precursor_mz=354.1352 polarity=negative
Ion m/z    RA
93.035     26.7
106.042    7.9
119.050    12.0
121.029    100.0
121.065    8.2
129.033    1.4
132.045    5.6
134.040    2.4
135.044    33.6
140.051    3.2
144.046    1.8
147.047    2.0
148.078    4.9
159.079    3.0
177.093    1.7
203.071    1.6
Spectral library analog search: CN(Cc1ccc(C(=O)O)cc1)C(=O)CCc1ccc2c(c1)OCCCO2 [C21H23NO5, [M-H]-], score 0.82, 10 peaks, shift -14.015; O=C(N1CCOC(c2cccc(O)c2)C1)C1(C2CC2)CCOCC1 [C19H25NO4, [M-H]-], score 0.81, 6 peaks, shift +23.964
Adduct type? [M-H]-
Formula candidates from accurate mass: C11H23F2N7S2 (+0.1 ppm), C20H21NO5 (+1.4 ppm), C18H23F2NO2S (+2.0 ppm), C15H30ClNO2S2 (+5.1 ppm), C17H25NO5S (-8.1 ppm); 63 CHNOPSFCl formulas within 10 ppm
Give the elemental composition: C20H21NO5
Annotated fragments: 135.044 C8H7O2-; 121.029 C7H5O2-; 93.035 C6H5O-
Can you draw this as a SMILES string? O=C(CCc1ccc2c(c1)OCCCO2)NCc1cccc(C(=O)O)c1
Instrument: Bruker timsTOF Pro 2
CE: 60 eV
Collision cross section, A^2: 184.2
